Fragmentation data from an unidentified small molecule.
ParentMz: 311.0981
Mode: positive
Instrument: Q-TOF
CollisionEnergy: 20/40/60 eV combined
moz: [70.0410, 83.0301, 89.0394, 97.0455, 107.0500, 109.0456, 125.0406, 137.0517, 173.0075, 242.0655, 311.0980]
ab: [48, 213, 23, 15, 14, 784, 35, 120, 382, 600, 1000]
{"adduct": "[M+H]+", "precursor_ion": "C13H16FN4O2S+", "fragments": "242.0655 C11H13FNO2S+; 173.0075 C7H6FO2S+; 109.0456 C7H6F+; 70.0410 C2H4N3+", "formula": "C13H15FN4O2S", "rdbe": "8", "groups": "sulfonamide; benzene ring; pyrrolidine; aryl fluoride", "smiles": "Cc1ccc(F)c(S(=O)(=O)N2CCC(n3cncn3)C2)c1"}
